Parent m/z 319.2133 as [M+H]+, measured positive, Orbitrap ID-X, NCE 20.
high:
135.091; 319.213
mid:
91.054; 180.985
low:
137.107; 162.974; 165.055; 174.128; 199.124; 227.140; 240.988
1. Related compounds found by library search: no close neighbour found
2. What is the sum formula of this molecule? C17H26N4O2
3. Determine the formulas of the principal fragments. 135.091 C8H11N2+
4. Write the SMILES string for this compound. Cn1nc2c(c1CN1CCOC(C(=O)N3CCCC3)C1)CCC2
